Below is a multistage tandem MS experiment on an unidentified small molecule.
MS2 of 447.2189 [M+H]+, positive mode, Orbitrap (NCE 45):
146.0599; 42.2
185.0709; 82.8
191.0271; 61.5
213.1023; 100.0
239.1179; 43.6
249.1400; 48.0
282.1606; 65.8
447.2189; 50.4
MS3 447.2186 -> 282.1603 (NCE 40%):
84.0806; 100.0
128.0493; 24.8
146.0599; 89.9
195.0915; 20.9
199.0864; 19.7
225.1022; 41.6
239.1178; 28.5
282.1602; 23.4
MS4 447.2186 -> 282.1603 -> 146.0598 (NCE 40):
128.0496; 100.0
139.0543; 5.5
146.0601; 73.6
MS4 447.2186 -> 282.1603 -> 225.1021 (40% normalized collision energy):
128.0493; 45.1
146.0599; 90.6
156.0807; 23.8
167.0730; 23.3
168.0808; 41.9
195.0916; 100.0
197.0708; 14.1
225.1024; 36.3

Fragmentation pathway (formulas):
C26H28FN4O2+ -(C9H8FNO)-> C17H20N3O+ -(C8H12N2)-> C9H8NO+
C26H28FN4O2+ -(C9H8FNO)-> C17H20N3O+ -(C3H7N)-> C14H13N2O+
1. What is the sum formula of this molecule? C26H27FN4O2
2. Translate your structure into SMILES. O=C(c1nccc2ccccc12)N1CCCN(C2CCN(Cc3ccc(F)cc3)C2=O)CC1
3. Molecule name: 1-[(4-FLUOROPHENYL)METHYL]-3-[4-(ISOQUINOLINE-1-CARBONYL)-1,4-DIAZEPAN-1-YL]PYRROLIDIN-2-ONE
